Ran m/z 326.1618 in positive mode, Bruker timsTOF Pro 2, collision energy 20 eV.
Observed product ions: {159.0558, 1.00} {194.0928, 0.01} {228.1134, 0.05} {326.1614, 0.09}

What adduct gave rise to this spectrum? [M+H]+
What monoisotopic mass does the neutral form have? 325.1539
So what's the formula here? C17H19N5O2
Note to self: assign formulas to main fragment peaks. 228.1134 C13H14N3O+; 159.0558 C9H7N2O+
What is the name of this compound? 5-ethyl-3-(1-{3-methylimidazo[1,5-a]pyridine-1-carbonyl}pyrrolidin-2-yl)-1,2,4-oxadiazole
SMILES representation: CCc1nc(C2CCCN2C(=O)c2nc(C)n3ccccc23)no1
